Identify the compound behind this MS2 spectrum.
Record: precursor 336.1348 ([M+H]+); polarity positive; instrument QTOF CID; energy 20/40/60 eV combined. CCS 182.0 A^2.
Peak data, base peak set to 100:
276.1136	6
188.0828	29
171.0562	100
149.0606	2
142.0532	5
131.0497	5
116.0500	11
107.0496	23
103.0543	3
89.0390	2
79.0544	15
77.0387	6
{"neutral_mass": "335.1270", "fragments": "188.0828 C10H10N3O+, 171.0562 C10H7N2O+, 116.0500 C8H6N+, 79.0544 C6H7+, 77.0387 C6H5+", "formula": "C19H17N3O3", "rdbe": "13", "name": "3-phenyl-3-[(1-phenyl-1H-pyrazol-3-yl)formamido]propanoic acid", "smiles": "O=C(O)CC(NC(=O)c1ccn(-c2ccccc2)n1)c1ccccc1"}
